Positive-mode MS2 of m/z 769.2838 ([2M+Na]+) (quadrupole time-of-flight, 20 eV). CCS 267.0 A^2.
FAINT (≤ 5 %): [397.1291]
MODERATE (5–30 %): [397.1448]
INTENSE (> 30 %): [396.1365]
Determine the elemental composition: C19H23N3O3S.
